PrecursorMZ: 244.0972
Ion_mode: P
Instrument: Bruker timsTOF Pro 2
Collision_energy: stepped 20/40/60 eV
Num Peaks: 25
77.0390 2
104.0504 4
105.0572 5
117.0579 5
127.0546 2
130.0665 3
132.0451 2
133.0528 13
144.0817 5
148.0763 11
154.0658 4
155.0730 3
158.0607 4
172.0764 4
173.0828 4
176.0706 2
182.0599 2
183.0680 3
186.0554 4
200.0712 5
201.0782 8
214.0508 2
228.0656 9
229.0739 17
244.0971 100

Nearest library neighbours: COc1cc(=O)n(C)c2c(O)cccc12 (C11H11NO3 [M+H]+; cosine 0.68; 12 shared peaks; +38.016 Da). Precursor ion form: [M+H-H2O]+. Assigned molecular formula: C14H15NO4. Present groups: carboxylic acid; amide; methoxy; benzene ring. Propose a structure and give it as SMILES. COc1ccc2c(c1)CCN2C(=O)C1(C(=O)O)CC1.
